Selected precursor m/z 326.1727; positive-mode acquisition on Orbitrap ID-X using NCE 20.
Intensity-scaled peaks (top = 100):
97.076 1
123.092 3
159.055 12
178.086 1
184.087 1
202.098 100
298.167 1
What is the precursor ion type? [M+H]+. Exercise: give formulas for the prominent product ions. 123.092 C7H11N2+. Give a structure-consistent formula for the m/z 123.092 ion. C7H11N2+. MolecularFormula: C16H19N7O. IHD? 11. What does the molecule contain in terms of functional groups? amide, benzene ring, pyrazole. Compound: EiM08-40251. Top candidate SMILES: Cc1cc(C)n(CCNC(=O)c2ccc(C)c(-n3cnnn3)c2)n1.
